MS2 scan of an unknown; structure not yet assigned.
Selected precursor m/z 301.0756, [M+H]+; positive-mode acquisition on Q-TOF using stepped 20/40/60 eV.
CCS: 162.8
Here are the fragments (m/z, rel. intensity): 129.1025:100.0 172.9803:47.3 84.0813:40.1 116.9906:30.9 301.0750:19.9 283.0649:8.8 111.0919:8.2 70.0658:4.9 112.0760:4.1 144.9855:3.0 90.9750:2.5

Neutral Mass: 300.0677
Precursor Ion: C13H15ClFN2O3+
Fragments: 283.0649 C13H13ClFN2O2+; 172.9803 C7H3ClFO2+; 129.1025 C6H13N2O+; 116.9906 C5H3ClF+; 84.0813 C5H10N+
Neutral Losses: H2O (water) to 283.0649
Diagnostic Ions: 84.0813 = tetrahydropyridinium (piperidine type)
Formula: C13H14ClFN2O3
Rdbe: 7
Groups: amide, lactam, phenol, benzene ring, aryl fluoride, aryl chloride
Smiles: CN1CCCC(NC(=O)c2cc(F)cc(Cl)c2O)C1=O
Name: 3-chloro-5-fluoro-2-hydroxy-N-(1-methyl-2-oxopiperidin-3-yl)benzamide
